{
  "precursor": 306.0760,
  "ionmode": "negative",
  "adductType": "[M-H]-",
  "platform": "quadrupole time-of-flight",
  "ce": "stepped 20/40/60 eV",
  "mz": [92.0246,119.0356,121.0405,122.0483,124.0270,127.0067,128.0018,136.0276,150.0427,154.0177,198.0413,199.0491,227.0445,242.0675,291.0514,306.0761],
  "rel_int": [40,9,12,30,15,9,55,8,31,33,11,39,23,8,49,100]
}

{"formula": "C13H14ClN5O2", "smiles": "COc1cnc(C2CCCN2c2ncncc2Cl)[nH]c1=O"}
